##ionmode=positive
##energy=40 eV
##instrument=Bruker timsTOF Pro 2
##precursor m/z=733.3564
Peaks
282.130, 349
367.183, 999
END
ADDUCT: [2M+H]+
FORMULA: C22H23FN2O2
GROUPS: amide, lactam, benzene ring, aryl fluoride
SMILES: C1CCC(=O)N1Cc1cccc(NC(=O)C2(c3cccc(F)c3)CCC2)c1
